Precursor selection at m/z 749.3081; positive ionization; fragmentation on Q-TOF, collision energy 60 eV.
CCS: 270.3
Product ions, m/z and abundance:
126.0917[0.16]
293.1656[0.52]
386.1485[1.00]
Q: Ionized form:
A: [2M+Na]+
Q: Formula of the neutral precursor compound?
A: C21H21N3O3
Q: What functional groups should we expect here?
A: amide, benzene ring, piperidine
Q: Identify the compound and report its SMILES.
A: CC1CCN(C(=O)c2nc(-c3cccc(Oc4ccccc4)c3)no2)CC1
